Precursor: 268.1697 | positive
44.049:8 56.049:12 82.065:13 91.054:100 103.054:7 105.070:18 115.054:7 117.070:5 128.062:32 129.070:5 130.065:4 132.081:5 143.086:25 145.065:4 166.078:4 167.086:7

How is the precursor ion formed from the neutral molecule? [M+H]+
Elemental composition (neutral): C18H21NO
Give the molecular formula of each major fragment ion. 143.086 C11H11+, 128.062 C10H8+, 105.070 C8H9+, 91.054 C7H7+, 82.065 C5H8N+
What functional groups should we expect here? alcohol; secondary amine; benzene ring; piperidine
SMILES: OC(c1ccccc1)(c1ccccc1)C1CCNCC1
Assigned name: Azacyclonol
Instrument: Orbitrap ID-X
Energy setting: 60% (normalized)
